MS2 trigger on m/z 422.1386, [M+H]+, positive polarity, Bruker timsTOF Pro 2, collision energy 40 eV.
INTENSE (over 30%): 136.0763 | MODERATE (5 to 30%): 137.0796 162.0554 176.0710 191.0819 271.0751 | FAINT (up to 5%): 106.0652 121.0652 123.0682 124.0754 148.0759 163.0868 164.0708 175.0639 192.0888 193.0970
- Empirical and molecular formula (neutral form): C19H23N3O6S
- Detected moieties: amide, methoxy, sulfonamide, benzene ring
- What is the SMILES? COc1cccc(NC(=O)CN(CC(=O)Nc2cccc(OC)c2)S(C)(=O)=O)c1
- Compound: N-(3-methoxyphenyl)-2-(N-{[(3-methoxyphenyl)carbamoyl]methyl}methanesulfonamido)acetamide
